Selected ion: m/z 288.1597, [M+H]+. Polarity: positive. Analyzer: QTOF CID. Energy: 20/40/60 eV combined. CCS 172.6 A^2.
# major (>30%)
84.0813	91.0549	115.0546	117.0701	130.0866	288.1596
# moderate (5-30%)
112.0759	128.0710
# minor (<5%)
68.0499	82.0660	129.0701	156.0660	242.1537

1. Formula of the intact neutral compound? C17H21NO3
2. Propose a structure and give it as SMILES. CC1(C(=O)O)CCN(C(=O)CCC=Cc2ccccc2)C1
